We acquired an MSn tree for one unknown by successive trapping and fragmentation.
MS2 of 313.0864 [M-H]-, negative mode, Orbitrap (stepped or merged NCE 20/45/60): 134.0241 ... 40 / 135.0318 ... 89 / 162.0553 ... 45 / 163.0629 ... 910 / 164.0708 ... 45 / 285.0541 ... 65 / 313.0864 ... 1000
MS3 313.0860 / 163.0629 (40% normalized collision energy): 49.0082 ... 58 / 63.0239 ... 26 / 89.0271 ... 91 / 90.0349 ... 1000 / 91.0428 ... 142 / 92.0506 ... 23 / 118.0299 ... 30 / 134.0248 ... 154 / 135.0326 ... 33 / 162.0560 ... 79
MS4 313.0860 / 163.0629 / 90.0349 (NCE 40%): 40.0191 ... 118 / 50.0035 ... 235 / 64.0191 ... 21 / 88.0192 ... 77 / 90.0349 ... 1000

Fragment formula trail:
C13H17N2O5S-, minus C4H8NO3S gives C9H9NO2-, minus C3H5O2 gives C6H4N-
{"formula": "C13H18N2O5S", "smiles": "c1cc(C(=O)OCC)ccc1NS(=O)(=O)N1CCOCC1"}
